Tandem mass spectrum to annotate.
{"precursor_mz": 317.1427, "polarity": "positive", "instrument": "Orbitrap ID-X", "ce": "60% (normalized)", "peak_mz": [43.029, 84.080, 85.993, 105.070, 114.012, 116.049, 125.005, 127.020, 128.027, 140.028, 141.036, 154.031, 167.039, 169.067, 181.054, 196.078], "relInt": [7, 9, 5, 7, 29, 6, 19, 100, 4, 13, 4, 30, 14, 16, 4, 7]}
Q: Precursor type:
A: [M+H]+
Q: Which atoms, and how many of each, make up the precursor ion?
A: C16H21N4OS+
Q: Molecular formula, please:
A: C16H20N4OS
Q: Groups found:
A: benzene ring
Q: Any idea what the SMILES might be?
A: n12nc(COc3ccc(C)c(C)c3)sc1nnc2CCCC
Q: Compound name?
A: 3-butyl-6-[(3,4-dimethylphenoxy)methyl][1,2,4]triazolo[3,4-b][1,3,4]thiadiazole
